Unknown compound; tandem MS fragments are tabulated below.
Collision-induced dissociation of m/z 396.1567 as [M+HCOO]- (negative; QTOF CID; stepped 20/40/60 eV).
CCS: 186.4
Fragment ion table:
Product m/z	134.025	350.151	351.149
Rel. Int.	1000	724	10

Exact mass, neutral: 351.1583. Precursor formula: C21H22N3O5-. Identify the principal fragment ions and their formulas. 350.151 C20H20N3O3-; 134.025 C7H4NO2-. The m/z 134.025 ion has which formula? C7H4NO2-. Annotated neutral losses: CH2O2 (formic acid from the adduct) to 350.151. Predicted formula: C20H21N3O3. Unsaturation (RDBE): 12. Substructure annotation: urea, benzene ring. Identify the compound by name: 1-methyl-N-[2-(2-oxo-2,3-dihydro-1,3-benzoxazol-3-yl)ethyl]-1,2,3,4-tetrahydroisoquinoline-2-carboxamide. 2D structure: c12ccccc1CCN(C(=O)NCCn1c(=O)oc3ccccc31)C2C.
